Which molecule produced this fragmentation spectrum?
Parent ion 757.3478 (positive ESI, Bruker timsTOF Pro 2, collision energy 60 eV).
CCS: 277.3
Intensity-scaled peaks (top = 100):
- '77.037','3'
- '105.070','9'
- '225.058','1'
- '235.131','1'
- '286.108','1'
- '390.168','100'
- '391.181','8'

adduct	[2M+Na]+
neutral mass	367.1784
precursor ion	C44H50N2NaO8+
fragments	390.168 C22H25NNaO4+; 105.070 C8H9+
formula	C22H25NO4
groups	carboxylic acid, amide, benzene ring, pyrrolidine
smiles	Cc1ccccc1COC(C)C(=O)N1CC(C(=O)O)C(c2ccccc2)C1
